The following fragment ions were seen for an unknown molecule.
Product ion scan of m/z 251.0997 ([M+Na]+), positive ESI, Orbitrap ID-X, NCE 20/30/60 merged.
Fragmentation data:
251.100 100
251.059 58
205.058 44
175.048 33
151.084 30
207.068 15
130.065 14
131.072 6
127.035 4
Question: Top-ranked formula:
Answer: C10H16N2O4
Question: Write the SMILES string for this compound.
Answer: CC(=O)N1CCN(C(=O)CCC(=O)O)CC1
Question: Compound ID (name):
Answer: 4-(4-acetylpiperazin-1-yl)-4-oxobutanoic acid
